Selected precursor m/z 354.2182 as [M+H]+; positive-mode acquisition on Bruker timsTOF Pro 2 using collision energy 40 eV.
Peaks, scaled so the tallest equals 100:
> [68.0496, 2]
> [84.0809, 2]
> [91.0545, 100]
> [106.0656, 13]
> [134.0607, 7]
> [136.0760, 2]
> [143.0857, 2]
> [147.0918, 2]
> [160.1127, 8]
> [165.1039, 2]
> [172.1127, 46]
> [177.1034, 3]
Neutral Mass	353.2103
Precursor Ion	C21H28N3O2+
Fragments	172.1127 C12H14N+; 160.1127 C11H14N+; 134.0607 C8H8NO+; 106.0656 C7H8N+; 91.0545 C7H7+
Diagnostic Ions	91.0545 = benzyl/tropylium
Formula	C21H27N3O2
Rdbe	10
Groups	amide; alcohol; tertiary amine; benzene ring; pyridine; pyrrolidine
Smiles	Cc1ccc(C(=O)N(C)CC2(O)CCN(Cc3ccccc3)C2)nc1C
